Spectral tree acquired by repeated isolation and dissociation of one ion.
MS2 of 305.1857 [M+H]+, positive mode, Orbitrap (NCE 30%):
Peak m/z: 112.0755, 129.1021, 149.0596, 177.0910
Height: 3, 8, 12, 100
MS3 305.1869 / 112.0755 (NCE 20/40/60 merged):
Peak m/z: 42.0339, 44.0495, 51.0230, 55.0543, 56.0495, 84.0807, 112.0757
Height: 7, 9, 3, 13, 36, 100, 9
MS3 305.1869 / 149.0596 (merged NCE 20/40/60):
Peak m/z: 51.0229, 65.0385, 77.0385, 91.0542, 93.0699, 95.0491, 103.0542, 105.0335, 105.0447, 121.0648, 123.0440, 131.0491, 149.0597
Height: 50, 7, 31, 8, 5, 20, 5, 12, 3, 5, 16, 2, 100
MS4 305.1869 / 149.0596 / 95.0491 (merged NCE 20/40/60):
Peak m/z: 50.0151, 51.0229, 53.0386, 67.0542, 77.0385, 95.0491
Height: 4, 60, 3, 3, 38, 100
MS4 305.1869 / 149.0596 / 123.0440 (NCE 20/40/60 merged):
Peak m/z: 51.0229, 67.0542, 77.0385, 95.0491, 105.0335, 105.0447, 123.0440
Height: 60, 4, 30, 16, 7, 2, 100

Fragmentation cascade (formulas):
C17H25N2O3+, minus C11H15NO2 gives C6H10NO+
C17H25N2O3+, minus C8H16N2O gives C9H9O2+, minus C3H2O gives C6H7O+
C17H25N2O3+, minus C8H16N2O gives C9H9O2+, minus C2H2 gives C7H7O2+
What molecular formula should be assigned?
C17H24N2O3
Molecular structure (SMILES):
CCC(NC(=O)C1CCCNC1)c1ccc2c(c1)OCCO2
